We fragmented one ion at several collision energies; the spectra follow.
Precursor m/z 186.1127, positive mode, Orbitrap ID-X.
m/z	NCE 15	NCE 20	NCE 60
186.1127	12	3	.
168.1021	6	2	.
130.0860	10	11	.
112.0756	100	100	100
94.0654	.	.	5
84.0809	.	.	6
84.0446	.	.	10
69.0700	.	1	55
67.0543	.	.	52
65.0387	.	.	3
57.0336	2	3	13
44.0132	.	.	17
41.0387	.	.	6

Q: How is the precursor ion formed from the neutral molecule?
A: [M+H]+
Q: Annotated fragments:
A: 130.0860 C6H12NO2+; 112.0756 C6H10NO+; 84.0446 C4H6NO+; 69.0700 C5H9+; 67.0543 C5H7+; 57.0336 C3H5O+; 44.0132 CH2NO+
Q: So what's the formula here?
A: C9H15NO3
Q: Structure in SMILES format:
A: C(=O)(O)C1CCC(NC(=O)CC)C1
